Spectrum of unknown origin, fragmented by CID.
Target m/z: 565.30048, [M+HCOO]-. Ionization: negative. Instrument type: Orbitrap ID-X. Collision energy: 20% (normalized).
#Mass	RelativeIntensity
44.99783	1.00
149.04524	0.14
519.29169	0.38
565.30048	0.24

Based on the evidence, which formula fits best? C29H44O8. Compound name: Evomonoside. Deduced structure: CC1OC(OC2CCC3(C)C(CCC4C3CCC3(C)C(C5=CC(=O)OC5)CCC43O)C2)C(O)C(O)C1O. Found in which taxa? Erysimum marshallii, Thevetia peruviana and 1 more.
